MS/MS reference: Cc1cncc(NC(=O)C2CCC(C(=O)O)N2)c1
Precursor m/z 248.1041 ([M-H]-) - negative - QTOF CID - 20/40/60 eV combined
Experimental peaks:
-----
248.1045 ... 1.00 = C12H14N3O3-
204.1143 ... 0.19 = C11H14N3O-
202.0980 ... 0.05 = C11H12N3O-
202.0619 ... 0.14 = C10H8N3O2-
161.0720 ... 0.47 = C9H9N2O-
133.0410 ... 0.05 = C7H5N2O-
112.0395 ... 0.03 = C5H6NO2-
112.0031 ... 0.05 = C4H2NO3-
107.0609 ... 0.77 = C6H7N2-
96.0448 ... 0.08 = C5H6NO-
80.0499 ... 0.02 = C5H6N-
-----
CCS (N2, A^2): 169.4
